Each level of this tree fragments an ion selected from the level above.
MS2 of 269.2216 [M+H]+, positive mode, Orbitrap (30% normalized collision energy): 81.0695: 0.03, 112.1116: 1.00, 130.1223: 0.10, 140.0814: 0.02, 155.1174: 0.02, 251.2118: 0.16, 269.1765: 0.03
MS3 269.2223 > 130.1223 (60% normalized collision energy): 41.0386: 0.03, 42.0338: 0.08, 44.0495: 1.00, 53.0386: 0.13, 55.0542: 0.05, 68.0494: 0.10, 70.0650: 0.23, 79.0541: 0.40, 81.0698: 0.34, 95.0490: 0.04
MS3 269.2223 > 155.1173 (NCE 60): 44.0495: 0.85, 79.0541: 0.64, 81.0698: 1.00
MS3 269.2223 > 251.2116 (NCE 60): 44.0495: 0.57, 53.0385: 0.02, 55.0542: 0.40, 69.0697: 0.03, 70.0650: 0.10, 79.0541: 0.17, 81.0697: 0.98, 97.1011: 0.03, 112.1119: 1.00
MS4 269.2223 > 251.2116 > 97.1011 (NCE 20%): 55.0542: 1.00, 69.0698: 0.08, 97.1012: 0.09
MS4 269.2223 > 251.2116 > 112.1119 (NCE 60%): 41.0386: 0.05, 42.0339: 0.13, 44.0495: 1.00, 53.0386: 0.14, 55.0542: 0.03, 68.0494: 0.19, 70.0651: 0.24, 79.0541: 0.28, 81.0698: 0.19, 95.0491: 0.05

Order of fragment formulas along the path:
C15H29N2O2+ -(C8H13NO)-> C7H16NO+
C15H29N2O2+ -(C7H14O)-> C8H15N2O+
C15H29N2O2+ -(H2O)-> C15H27N2O+ -(C8H14N2O)-> C7H13+
C15H29N2O2+ -(H2O)-> C15H27N2O+ -(C8H13NO)-> C7H14N+
{"formula": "C15H28N2O2", "smiles": "CN(CC1(O)CCCC1)C(=O)NC1CCCCCC1"}
